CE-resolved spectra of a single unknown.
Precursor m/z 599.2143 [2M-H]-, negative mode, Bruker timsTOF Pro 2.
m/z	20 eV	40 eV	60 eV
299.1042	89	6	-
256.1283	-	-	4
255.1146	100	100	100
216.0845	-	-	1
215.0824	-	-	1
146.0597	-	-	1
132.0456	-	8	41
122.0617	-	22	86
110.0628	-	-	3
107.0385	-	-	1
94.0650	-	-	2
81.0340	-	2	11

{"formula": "C16H16N2O4", "smiles": "Cc1nc(C2CC2)oc1C(=O)Nc1cccc(CC(=O)O)c1"}
